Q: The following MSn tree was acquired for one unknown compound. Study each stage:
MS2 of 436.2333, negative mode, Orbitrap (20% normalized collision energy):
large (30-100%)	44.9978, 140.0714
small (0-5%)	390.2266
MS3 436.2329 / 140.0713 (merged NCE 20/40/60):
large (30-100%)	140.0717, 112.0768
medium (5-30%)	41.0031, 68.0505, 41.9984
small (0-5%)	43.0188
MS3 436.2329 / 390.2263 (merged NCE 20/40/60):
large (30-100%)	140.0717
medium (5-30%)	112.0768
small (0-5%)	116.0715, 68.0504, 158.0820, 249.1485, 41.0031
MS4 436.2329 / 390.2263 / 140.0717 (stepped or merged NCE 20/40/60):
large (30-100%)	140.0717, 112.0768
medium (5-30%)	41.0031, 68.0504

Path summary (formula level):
C23H34NO7-, minus C16H24O5 gives C7H10NO2-
C23H34NO7-, minus CH2O2 gives C22H32NO5-, minus C15H22O3 gives C7H10NO2-
ADDUCT: [M+HCOO]-
FORMULA: C22H33NO5
SMILES: CC(=O)NC(C(=O)OC1CCC(C)(C)C2CC=C3C(=O)OCC3C12C)C(C)C
NAME: Berkedrimane A
